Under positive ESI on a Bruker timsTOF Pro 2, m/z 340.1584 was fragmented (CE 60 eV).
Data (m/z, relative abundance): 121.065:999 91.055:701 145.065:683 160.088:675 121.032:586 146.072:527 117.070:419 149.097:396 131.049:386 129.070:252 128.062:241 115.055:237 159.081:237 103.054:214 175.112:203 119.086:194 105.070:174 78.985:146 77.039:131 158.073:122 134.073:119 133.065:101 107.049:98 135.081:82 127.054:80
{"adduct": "[M+H]+", "formula": "C17H25NO4S", "smiles": "COc1ccc2c(c1)CC(C)N(C(=O)CCCS(C)(=O)=O)C2C"}
